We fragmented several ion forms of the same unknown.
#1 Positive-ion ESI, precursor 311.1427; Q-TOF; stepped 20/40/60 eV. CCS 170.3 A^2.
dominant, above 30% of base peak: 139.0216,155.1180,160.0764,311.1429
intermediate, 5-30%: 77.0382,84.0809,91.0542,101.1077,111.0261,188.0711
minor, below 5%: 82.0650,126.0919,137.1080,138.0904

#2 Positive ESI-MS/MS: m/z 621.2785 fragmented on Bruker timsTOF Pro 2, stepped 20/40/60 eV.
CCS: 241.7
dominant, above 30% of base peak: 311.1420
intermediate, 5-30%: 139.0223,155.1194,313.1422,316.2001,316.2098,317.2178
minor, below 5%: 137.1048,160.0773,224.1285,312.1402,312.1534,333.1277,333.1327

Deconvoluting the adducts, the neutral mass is 310.1354 from 311.1427 as [M+H]+, 310.1356 from 621.2785 as [2M+H]+.
Which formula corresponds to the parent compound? C15H22N2O3S. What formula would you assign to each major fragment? from the [M+H]+ precursor, 155.1180 C8H15N2O+, 139.0216 C7H7OS+, 101.1077 C5H13N2+, 91.0542 C7H7+, 84.0809 C5H10N+. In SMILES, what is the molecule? Cc1ccc(S(=O)(=O)CCC(=O)N2CCC(CN)C2)cc1. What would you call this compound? 1-[3-(aminomethyl)pyrrolidin-1-yl]-3-(4-methylbenzenesulfonyl)propan-1-one.
